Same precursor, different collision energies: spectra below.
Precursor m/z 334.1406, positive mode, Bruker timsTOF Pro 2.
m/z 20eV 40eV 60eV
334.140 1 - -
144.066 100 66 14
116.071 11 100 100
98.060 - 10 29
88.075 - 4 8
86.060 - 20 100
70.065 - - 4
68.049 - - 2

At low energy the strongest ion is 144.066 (C6H10NO3+), but at high energy 86.060 (C4H8NO+) outgrows it.
ADDUCT	[M+H]+
FORMULA	C16H19N3O5
SMILES	COc1cc(-c2noc(CN3CCOCC3C(=O)O)n2)ccc1C
